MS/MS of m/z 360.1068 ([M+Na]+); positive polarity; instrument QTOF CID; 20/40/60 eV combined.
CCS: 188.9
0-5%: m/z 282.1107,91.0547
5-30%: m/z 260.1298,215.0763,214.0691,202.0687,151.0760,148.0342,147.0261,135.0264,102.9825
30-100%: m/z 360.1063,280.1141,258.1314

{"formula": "C17H23NO2S2", "smiles": "CC(C)Cc1ccc(-c2csc(C(C)(C)S(C)(=O)=O)n2)cc1", "name": "2-(2-methanesulfonylpropan-2-yl)-4-[4-(2-methylpropyl)phenyl]-1,3-thiazole"}
